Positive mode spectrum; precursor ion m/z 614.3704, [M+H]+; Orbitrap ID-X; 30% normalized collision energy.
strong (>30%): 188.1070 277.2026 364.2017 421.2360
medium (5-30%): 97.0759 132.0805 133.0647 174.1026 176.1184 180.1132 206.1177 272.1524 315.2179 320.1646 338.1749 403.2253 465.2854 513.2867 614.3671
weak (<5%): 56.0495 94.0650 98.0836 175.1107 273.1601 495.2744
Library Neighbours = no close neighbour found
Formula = C36H47N5O4
Fragments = 465.2854 C27H37N4O3+, 364.2017 C22H26N3O2+, 277.2026 C15H25N4O+, 188.1070 C12H14NO+, 174.1026 C10H12N3+
Smiles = C(C)(C)(C)NC(=O)C1CN(Cc2cccnc2)CCN1CC(O)CC(Cc1ccccc1)C(=O)NC1c2ccccc2CC1O
Name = indinavir
